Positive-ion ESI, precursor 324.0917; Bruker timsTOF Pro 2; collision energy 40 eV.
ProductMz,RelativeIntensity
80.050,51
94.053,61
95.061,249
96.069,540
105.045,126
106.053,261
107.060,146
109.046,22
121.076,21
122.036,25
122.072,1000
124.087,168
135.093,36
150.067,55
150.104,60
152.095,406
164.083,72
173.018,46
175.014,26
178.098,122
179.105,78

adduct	[M+H]+
formula	C15H15ClFN3O2
fragments	124.087 C6H10N3+; 107.060 C6H7N2+; 96.069 C5H8N2+
diagnostic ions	109.046 = fluorobenzyl
groups	amide, benzene ring, pyrazole, aryl fluoride, aryl chloride
smiles	CC(Oc1ccc(F)cc1Cl)C(=O)N1CCc2[nH]ncc2C1
